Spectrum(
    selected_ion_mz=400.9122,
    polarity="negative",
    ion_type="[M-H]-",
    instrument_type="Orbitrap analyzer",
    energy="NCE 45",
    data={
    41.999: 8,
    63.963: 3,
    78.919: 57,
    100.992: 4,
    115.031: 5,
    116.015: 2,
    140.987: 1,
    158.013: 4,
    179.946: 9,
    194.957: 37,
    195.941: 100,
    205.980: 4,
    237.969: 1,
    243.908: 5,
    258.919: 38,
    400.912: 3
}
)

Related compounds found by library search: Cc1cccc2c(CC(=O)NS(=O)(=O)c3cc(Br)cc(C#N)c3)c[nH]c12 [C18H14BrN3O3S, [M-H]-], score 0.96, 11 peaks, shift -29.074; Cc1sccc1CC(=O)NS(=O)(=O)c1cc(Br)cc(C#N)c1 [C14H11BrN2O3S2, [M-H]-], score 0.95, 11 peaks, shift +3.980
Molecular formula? C12H8BrClN4O3S
Can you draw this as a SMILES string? N#Cc1cc(Br)cc(S(=O)(=O)NC(=O)Cn2cc(Cl)cn2)c1
